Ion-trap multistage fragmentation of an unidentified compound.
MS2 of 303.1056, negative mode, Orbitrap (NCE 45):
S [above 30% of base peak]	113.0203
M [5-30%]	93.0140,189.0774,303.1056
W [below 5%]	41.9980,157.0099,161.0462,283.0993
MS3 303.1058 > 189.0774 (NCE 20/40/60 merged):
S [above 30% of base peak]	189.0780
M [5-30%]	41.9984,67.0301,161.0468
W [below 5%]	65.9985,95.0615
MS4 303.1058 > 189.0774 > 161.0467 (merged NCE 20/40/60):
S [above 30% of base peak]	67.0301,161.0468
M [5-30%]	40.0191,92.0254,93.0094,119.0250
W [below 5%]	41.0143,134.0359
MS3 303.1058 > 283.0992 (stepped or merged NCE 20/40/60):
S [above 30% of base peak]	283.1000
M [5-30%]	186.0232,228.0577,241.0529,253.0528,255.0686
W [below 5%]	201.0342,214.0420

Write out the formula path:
C15H13F2N4O- -(C6H4F2)-> C9H9N4O- -(C2H4)-> C7H5N4O-
C15H13F2N4O- -(FH)-> C15H12FN4O-
Precursor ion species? [M-H]-
Formula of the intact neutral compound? C15H14F2N4O
Candidate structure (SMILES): O=C(Nc1cnc(N2CCCC2)nc1)c1cc(F)cc(F)c1
Known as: 3,5-DIFLUORO-N-[2-(PYRROLIDIN-1-YL)PYRIMIDIN-5-YL]BENZAMIDE
